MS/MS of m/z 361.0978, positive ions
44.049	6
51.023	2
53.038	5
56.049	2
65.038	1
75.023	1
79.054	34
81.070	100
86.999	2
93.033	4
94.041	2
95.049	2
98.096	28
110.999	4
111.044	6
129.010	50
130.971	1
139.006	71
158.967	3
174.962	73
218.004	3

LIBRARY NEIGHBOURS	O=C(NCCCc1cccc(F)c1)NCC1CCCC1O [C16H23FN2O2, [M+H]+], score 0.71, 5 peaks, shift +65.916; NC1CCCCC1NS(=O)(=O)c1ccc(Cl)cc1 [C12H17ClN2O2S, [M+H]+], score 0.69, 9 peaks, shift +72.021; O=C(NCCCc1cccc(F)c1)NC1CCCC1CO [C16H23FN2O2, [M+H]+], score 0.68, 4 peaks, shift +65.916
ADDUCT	[M+H]+
NEUTRAL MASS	360.0911
FORMULA	C15H21ClN2O4S
RDBE	6
SMILES	c1cc(S(=O)(=O)NC(C)C(=O)NCC2(O)CCCC2)ccc1Cl
INSTRUMENT	Orbitrap ID-X
COLLISION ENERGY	60% (normalized)
